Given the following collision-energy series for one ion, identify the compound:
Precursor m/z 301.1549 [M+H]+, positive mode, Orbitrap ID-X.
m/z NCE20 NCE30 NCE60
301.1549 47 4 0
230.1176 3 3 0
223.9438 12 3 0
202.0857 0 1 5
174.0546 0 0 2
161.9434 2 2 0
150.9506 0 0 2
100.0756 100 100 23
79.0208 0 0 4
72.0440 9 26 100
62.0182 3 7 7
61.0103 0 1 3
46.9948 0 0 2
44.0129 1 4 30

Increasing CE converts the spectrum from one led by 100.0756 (C5H10NO+) to one led by 72.0440 (C3H6NO+).
FRAGMENTS	100.0756 C5H10NO+, 72.0440 C3H6NO+
FORMULA	C17H20N2O3
SMILES	CCN(CC)C(=O)Oc1cc(=O)n2c3c(cccc13)CCC2
